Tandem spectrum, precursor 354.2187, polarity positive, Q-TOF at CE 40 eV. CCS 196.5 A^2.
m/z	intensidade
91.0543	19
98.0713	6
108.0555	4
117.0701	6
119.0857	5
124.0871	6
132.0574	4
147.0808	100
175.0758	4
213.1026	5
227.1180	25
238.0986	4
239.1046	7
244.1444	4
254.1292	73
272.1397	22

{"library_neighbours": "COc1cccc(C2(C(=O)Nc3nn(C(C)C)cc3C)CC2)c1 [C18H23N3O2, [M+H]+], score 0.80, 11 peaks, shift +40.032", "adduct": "[M+H]+", "formula": "C21H27N3O2", "fragments": "272.1397 C15H18N3O2+; 254.1292 C15H16N3O+; 227.1180 C14H15N2O+; 147.0808 C10H11O+; 124.0871 C6H10N3+; 117.0701 C9H9+; 98.0713 C4H8N3+; 91.0543 C7H7+", "smiles": "C1CCCCC1n1nc(NC(=O)C2(c3cccc(OC)c3)CC2)cc1C", "name": "N-(1-cyclohexyl-5-methyl-1H-pyrazol-3-yl)-1-(3-methoxyphenyl)cyclopropane-1-carboxamide"}
